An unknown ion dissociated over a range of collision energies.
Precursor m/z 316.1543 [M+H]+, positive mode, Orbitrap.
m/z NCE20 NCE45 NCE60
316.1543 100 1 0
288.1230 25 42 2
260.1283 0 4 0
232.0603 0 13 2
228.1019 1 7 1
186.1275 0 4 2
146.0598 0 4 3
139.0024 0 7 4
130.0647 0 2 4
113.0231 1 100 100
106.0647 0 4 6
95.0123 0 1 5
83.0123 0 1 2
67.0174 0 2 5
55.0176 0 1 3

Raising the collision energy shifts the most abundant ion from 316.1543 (C18H22NO4+) to 113.0231 (C5H5O3+).
{"fragments": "288.1230 C16H18NO4+; 232.0603 C12H10NO4+; 113.0231 C5H5O3+", "formula": "C18H21NO4", "smiles": "CCCCc1ccc(NC(=O)c2cc(=O)c(OCC)co2)cc1", "name": "N-(4-butylphenyl)-5-ethoxy-4-oxo-4H-pyran-2-carboxamide"}
